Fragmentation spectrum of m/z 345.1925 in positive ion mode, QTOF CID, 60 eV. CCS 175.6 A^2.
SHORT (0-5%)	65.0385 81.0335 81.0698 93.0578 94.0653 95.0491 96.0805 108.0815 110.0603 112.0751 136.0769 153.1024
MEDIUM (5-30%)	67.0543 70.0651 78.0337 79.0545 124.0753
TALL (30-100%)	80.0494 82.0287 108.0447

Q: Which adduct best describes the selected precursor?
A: [M+H]+
Q: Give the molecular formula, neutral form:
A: C18H24N4O3
Q: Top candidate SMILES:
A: Cc1cc(C2CCCN2C(=O)NCc2cccnc2OC(C)C)on1
